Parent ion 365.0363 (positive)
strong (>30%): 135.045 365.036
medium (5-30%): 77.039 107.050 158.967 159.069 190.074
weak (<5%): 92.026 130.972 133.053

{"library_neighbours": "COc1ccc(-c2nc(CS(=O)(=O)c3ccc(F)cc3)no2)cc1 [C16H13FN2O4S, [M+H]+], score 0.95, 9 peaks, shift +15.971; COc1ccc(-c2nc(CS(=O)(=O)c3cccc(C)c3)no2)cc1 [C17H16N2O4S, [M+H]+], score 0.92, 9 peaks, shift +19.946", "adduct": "[M+H]+", "formula": "C16H13ClN2O4S", "fragments": "190.074 C10H10N2O2+; 158.967 C6H4ClOS+; 107.050 C7H7O+", "diagnostic_ions": "77.039 = phenyl", "smiles": "COc1ccc(-c2nc(CS(=O)(=O)c3cccc(Cl)c3)no2)cc1", "name": "3-[(3-chlorobenzenesulfonyl)methyl]-5-(4-methoxyphenyl)-1,2,4-oxadiazole", "instrument": "Bruker timsTOF Pro 2", "collision_energy": "stepped 20/40/60 eV", "ccs": "181.9"}
